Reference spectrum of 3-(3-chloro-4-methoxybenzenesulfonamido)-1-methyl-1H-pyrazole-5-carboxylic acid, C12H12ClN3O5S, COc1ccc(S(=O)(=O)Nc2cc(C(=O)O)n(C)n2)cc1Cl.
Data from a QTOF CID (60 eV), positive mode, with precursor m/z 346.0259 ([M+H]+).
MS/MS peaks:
mass/charge: 77.0387,80.0134,81.0454,95.0484,96.0558,98.0245,99.0005,110.0355,111.0004,125.9875,126.9949,140.0460,141.0537,159.0555,178.0169,185.0580,186.0664,200.0817,206.0120,221.0358
rel_int: 13,12,10,9,38,54,12,25,29,24,18,100,40,12,24,10,37,18,38,12
ann: C6H5+,-,C4H5N2+,-,C4H6N3+,-,-,C4H4N3O+,C6H4Cl+,-,C6H4ClO+,C5H6N3O2+,-,-,-,-,-,-,-,-
Ion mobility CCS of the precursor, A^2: 179.4
